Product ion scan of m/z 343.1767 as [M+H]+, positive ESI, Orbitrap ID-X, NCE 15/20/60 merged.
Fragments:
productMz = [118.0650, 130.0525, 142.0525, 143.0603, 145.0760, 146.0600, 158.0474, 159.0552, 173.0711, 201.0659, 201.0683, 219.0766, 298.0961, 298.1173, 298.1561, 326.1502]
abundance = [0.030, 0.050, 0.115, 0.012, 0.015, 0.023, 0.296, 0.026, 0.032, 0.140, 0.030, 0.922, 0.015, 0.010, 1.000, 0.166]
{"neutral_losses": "H3N (ammonia) to 326.1502; CH3NO (formamide (or NH3 + CO)) to 298.1561", "formula": "C18H22N4O3", "smiles": "COc1ccc(-n2ccc(C(=O)NC3(C(N)=O)CCCCC3)n2)cc1"}
